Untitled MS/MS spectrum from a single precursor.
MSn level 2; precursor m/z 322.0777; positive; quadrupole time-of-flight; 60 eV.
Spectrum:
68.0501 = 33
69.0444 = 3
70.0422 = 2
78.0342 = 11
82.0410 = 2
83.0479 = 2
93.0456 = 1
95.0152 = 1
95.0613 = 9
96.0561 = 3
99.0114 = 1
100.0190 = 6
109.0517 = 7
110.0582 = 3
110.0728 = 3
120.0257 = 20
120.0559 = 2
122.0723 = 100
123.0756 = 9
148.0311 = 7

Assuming [M+H]+, what neutral mass results? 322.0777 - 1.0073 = 321.0704 Da.
Of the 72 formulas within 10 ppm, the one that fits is C13H12FN5O2S (+2.6 ppm, RDBE 10).
Consistent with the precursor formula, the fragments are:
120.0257 C7H3FN+, loss of C6H10N4O2S
96.0561 C4H6N3+, loss of C9H7FN2O2S
68.0501 C4H6N+, loss of C9H7FN4O2S
Rough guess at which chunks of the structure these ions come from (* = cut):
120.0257 *c1ccc(F)cc1C#N
96.0561 *CCn1ncnc1*
Final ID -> N#Cc1cc(F)ccc1S(=O)(=O)NC1CCCn2ncnc21 | C13H12FN5O2S
